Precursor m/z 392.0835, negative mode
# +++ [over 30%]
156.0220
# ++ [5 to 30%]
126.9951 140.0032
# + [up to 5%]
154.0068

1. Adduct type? [M+HCOO]-
2. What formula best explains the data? C14H16ClF2N3O3
3. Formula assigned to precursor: C15H17ClF2N3O5-
4. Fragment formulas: 156.0220 C7H7ClNO-
5. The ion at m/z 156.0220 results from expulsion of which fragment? C8H10F2N2O4
6. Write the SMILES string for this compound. CN1CC(NC(=O)NCc2cc(Cl)ccc2OC(F)F)CC1=O
7. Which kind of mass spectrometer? Bruker timsTOF Pro 2
8. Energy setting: 60 eV
9. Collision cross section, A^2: 185.8
